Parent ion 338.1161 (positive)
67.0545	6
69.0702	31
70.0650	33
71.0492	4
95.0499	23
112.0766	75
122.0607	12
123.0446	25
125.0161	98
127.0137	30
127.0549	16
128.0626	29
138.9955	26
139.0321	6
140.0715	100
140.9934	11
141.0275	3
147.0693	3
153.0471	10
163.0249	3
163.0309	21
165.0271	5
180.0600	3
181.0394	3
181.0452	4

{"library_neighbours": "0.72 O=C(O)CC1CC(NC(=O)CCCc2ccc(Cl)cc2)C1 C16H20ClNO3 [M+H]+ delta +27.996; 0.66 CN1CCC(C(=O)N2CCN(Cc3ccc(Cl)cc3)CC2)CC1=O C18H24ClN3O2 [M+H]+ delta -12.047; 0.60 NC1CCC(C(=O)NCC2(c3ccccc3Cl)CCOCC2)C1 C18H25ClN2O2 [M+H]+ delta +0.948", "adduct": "[M+H]+", "candidate_formulas": "C17H20ClNO4 (+2.2 ppm), C14H17FN5O2P (-4.6 ppm), C10H22F3N3O2S2 (-5.1 ppm), C13H24NO5PS (-7.3 ppm); 67 CHNOPSFCl formulas within 10 ppm", "formula": "C17H20ClNO4", "precursor_ion": "C17H21ClNO4+", "diagnostic_ions": "125.0161 = chlorobenzyl; 70.0650 = pyrrolinium (proline/pyrrolidine immonium)", "smiles": "O=C(O)CC1(CC(=O)N2CCC(O)C2c2ccc(Cl)cc2)CC1", "instrument": "Bruker timsTOF Pro 2", "collision_energy": "40 eV", "ccs": "175.8"}
